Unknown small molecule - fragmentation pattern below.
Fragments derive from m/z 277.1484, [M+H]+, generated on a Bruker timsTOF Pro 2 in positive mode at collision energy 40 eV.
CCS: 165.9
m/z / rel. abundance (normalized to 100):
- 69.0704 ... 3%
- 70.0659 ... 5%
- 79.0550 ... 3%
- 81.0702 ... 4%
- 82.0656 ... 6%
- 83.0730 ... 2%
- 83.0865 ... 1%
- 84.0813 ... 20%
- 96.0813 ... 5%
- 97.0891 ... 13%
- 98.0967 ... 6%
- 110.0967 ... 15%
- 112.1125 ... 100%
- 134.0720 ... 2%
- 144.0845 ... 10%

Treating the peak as [M+H]+ leaves a neutral of 277.1484 - 1.0073 = 276.1411 Da.
Mass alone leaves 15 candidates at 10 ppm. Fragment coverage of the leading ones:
C14H20N4S +0.9 ppm, 100%
C11H21FN4OS -3.2 ppm, 99%
C13H25ClN2S -5.7 ppm, 100%
C16H21ClN2 +6.5 ppm, 95%
Tied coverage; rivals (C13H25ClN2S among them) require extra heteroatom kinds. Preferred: C14H20N4S, +0.9 ppm, RDBE 7.
Diagnostic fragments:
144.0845 C7H14NS+, loss of C7H7N3
112.1125 C7H14N+, loss of C7H7N3S
110.0967 C7H12N+, loss of C7H9N3S
97.0891 C6H11N+, loss of C8H10N3S
84.0813 C5H10N+, loss of C9H11N3S; tetrahydropyridinium (piperidine type)
Bond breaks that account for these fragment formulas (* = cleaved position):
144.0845 *SCC1CCCN(C)C1
112.1125 *CC1CCCN(C)C1
110.0967 *CC1CCCN(C)C1
97.0891 *C1CCCN(C)C1
The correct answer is 2,4-dimethyl-6-{[(1-methylpiperidin-3-yl)methyl]sulfanyl}pyrimidine-5-carbonitrile, C14H20N4S, SMILES Cc1nc(C)c(C#N)c(SCC2CCCN(C)C2)n1.
